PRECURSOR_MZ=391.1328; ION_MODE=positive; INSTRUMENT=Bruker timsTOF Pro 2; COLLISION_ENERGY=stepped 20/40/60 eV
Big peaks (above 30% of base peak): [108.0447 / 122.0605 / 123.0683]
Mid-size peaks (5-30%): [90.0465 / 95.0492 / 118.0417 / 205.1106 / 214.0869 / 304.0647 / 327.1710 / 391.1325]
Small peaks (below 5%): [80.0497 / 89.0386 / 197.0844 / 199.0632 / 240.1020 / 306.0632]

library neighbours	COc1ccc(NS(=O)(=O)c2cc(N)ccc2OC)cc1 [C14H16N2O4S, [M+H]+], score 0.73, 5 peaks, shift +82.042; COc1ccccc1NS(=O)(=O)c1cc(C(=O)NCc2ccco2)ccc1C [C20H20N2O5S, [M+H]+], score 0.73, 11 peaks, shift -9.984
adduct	[M+H]+
candidate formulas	C19H22N2O5S (+1.5 ppm), C17H19FN6O2S (-4.9 ppm), C11H20F6N2O6 (+7.6 ppm); 148 CHNOPSFCl formulas within 10 ppm
formula	C19H22N2O5S
rdbe	10
groups	amide; methoxy; aniline nitrogen; sulfonamide; benzene ring; morpholine
name	N-(4-methoxyphenyl)-2-methyl-5-(morpholine-4-carbonyl)benzene-1-sulfonamide
smiles	COc1ccc(NS(=O)(=O)c2cc(C(=O)N3CCOCC3)ccc2C)cc1
